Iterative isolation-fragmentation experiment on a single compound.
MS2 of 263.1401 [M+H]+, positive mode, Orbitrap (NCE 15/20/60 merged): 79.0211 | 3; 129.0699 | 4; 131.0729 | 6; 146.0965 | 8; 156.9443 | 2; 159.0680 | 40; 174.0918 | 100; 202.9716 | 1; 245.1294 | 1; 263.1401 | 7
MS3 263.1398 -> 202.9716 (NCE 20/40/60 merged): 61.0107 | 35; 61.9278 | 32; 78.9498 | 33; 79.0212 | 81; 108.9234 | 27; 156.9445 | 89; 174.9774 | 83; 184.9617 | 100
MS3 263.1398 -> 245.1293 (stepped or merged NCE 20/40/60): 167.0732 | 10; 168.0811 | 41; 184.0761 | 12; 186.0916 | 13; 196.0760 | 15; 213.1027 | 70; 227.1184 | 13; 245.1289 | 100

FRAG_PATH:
C14H19N2O3+ -(H2O)-> C14H17N2O2+
formula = C14H18N2O3
name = SPR inhibitor 3
smiles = COCC(=O)NCCc1c(C)[nH]c2ccc(O)cc12
